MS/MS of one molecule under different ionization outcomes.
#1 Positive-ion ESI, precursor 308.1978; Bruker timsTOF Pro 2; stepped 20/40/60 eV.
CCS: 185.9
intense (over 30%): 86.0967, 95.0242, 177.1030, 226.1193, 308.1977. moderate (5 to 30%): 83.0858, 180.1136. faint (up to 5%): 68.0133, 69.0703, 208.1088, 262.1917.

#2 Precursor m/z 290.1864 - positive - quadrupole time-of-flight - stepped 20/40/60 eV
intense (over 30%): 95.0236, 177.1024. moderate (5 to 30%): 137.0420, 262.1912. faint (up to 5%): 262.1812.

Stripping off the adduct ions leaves 307.1905 from 308.1978 as [M+H]+, 307.1897 from 290.1864 as [M+H-H2O]+.
{"formula": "C16H25N3O3", "fragments": "from the [M+H]+ precursor, 226.1193 C10H16N3O3+; 180.1136 C9H14N3O+; 177.1030 C10H13N2O+; 95.0242 C4H3N2O+; 86.0967 C5H12N+", "smiles": "CC(C)(C)C(NC(=O)c1cnn(C2CCCCC2)c1)C(=O)O"}
